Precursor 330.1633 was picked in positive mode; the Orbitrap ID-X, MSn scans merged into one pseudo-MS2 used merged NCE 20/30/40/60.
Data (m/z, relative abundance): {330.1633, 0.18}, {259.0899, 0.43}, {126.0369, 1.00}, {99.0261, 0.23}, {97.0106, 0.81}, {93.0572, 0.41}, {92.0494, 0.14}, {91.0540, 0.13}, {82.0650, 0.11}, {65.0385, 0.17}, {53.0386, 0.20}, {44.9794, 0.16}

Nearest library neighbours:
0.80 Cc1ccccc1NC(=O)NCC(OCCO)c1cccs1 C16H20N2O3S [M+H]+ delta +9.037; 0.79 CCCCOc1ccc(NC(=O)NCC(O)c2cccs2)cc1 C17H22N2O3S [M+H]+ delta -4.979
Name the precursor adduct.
[M+H]+
Formula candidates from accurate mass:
C10H19N9O4 (+0.1 ppm), C18H23N3OS (-0.5 ppm), C15H21F2N3O3 (+2.8 ppm), C19H24NO2P (+4.7 ppm); 18 CHNOPSFCl formulas within 5 ppm
What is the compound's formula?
C18H23N3OS
Main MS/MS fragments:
259.0899 C14H15N2OS+; 126.0369 C6H8NS+; 97.0106 C5H5S+
Groups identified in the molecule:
tertiary amine; urea; benzene ring; pyrrolidine; thiophene
2D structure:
O=C(NCc1ccccc1)NCC(c1ccsc1)N1CCCC1
